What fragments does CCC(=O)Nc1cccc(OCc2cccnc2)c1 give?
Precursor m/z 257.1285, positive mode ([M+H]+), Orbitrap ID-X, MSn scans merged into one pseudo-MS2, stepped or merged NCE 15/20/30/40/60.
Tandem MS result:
65.0384;12 92.0493;29 93.0571;92 201.1022;32 239.1179;17 257.1285;100
